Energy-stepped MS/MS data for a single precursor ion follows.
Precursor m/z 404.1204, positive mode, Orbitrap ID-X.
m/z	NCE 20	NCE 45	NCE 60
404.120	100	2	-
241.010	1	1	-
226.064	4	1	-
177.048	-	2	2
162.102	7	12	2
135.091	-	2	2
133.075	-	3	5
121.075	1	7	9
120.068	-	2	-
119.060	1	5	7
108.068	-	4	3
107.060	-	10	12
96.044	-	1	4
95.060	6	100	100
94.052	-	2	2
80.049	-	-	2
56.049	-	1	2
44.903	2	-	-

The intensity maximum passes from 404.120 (C18H22N5O2S2+) at low energy to 95.060 (C5H7N2+) at high energy.
Which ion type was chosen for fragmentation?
[M+H]+
Peak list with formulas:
162.102 C9H12N3+, 107.060 C6H7N2+, 95.060 C5H7N2+
So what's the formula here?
C18H21N5O2S2
Top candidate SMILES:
CCn1nccc1-c1csc(S(=O)(=O)N2CCN(c3ccccn3)CC2)c1
Proposed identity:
1-{[4-(1-ETHYL-1H-PYRAZOL-5-YL)THIOPHEN-2-YL]SULFONYL}-4-(PYRIDIN-2-YL)PIPERAZINE
